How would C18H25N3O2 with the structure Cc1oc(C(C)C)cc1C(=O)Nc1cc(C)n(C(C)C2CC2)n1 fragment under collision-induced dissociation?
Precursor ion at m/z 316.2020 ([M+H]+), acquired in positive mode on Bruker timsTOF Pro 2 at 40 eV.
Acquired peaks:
- +++ [>30%]: 124.051 [C5H6N3O+]	151.076 [C9H11O2+]	230.130 [C13H16N3O+]
- ++ [5-30%]: 83.050 [C5H7O+]	107.087 [C8H11+]	125.097 [C8H13O+]	248.140 [C13H18N3O2+]	298.192 [C18H24N3O+]
